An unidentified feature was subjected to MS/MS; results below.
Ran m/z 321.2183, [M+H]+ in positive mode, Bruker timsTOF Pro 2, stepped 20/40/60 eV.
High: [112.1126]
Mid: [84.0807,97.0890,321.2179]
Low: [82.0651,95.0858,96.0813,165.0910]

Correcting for [M+H]+, the parent compound comes out at 321.2183 - 1.0073 = 320.2110 Da.
15 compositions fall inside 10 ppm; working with C18H28N2O3 (+3.2 ppm; RDBE 6).
The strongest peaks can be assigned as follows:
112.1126 C7H14N+, loss of C11H15NO3
97.0890 C6H11N+, loss of C12H18NO3
96.0813 C6H10N+, loss of C12H19NO3
84.0807 C5H10N+, loss of C13H19NO3; tetrahydropyridinium (piperidine type)
Which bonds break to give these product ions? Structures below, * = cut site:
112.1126 *C1NCCCC1(C)C
The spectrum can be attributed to N-[2-(3,4-dimethoxyphenyl)ethyl]-3,3-dimethylpiperidine-2-carboxamide, C18H28N2O3, COc1ccc(CCNC(=O)C2NCCCC2(C)C)cc1OC.
